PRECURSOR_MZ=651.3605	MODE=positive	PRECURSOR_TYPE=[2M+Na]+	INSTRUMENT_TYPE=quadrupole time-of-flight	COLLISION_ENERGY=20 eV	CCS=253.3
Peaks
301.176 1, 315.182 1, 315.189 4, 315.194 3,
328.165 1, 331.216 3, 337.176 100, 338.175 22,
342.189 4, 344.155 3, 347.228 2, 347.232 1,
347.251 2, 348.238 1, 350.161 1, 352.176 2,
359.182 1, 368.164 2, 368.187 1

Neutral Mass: 314.1855
Formula: C16H22N6O
Fragments: 337.176 C16H22N6NaO+
Smiles: Cc1nn(C)cc1C(=O)N1CCCC1c1ccc(N(C)C)nn1
Name: 6-[1-(1,3-dimethyl-1H-pyrazole-4-carbonyl)pyrrolidin-2-yl]-N,N-dimethylpyridazin-3-amine
